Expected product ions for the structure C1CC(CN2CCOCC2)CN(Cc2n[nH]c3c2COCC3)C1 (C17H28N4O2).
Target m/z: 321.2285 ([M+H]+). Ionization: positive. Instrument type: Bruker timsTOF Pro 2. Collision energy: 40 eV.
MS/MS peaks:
s > 30 %: [100.0759 [C5H10NO+] 137.0714 [C7H9N2O+] 234.1604 [C13H20N3O+]]
m 5–30 %: [98.0970 [C6H12N+] 107.0608 [C6H7N2+] 110.0606 [C6H8NO+] 185.1650 [C10H21N2O+] 321.2292 [C17H29N4O2+]]
w ≤ 5 %: [180.1137 [C9H14N3O+] 204.1496 [C12H18N3+]]
Collision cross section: 174.8
